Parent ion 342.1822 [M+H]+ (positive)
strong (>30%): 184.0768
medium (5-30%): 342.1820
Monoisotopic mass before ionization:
341.1739
Possible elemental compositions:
C10H25FN7O3P (+2.6 ppm), C19H23N3O3 (+2.9 ppm), C16H27ClF3NO (+4.7 ppm), C14H29F2N3S2 (-6.4 ppm); 41 CHNOPSFCl formulas within 10 ppm
Determine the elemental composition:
C19H23N3O3
What's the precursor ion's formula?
C19H24N3O3+
Mass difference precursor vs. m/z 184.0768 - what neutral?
C7H14N2O2
Deduced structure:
NC(=O)CC1(O)CCCN(C(=O)CCc2ccc3ccccc3n2)C1
MS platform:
Bruker timsTOF Pro 2
Which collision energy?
20 eV
CCS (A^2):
180.7
